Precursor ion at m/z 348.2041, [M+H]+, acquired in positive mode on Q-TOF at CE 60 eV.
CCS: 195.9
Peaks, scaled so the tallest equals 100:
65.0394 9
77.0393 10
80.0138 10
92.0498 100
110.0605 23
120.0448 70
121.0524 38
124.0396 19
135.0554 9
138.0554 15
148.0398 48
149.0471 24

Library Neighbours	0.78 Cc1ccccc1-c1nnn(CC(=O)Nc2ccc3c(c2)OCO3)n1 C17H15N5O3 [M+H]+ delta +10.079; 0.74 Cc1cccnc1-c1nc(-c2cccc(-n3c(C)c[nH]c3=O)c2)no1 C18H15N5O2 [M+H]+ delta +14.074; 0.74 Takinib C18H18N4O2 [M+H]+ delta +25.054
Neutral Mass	347.1957
Candidate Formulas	C16H30ClN3O3 (-2.1 ppm), C17H25N5O3 (+3.1 ppm), C15H22FN9 (-4.0 ppm), C14H29ClF3N3O (+4.9 ppm); 24 CHNOPSFCl formulas within 10 ppm
Formula	C17H25N5O3
Precursor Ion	C17H26N5O3+
Fragments	148.0398 C8H6NO2+; 121.0524 C5H5N4+; 120.0448 C7H6NO+
Smiles	CCOc1ccc(NC(=O)Cn2nnnc2C(C)(C)C)cc1OCC
